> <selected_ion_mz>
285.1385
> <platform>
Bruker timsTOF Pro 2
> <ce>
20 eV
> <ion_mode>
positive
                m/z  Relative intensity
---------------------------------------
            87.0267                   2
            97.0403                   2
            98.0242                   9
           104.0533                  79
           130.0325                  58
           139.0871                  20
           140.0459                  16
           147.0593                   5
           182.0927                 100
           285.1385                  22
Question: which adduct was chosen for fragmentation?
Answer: [M+H]+
Question: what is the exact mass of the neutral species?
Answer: 284.1307
Question: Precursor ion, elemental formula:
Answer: C12H21N4O2S+
Question: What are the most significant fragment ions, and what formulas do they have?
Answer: 182.0927 C8H12N3O2+, 140.0459 C5H6N3O2+, 139.0871 C7H11N2O+, 130.0325 C5H8NOS+, 104.0533 C4H10NS+
Question: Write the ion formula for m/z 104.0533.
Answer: C4H10NS+
Question: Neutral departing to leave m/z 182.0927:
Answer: C4H9NS
Question: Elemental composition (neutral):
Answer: C12H20N4O2S
Question: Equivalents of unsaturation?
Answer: 5
Question: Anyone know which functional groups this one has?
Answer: urea; thioether
Question: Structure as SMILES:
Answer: c1(CCNC(=O)N2CCSCC2)nc(C(C)C)no1
Question: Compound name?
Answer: N-{2-[3-(propan-2-yl)-1,2,4-oxadiazol-5-yl]ethyl}thiomorpholine-4-carboxamide
